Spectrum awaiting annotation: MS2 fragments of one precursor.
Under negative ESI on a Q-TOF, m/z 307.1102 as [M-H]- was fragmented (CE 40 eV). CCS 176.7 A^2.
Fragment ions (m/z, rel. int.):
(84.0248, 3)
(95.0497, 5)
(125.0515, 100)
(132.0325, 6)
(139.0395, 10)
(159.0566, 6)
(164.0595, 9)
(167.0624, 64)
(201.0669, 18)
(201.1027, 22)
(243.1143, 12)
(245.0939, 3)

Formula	C15H17FN2O4
Groups	carboxylic acid, amide, benzene ring, aryl fluoride
Smiles	CC(=O)Nc1ccc(F)c(NC(=O)C2CCC(C(=O)O)C2)c1
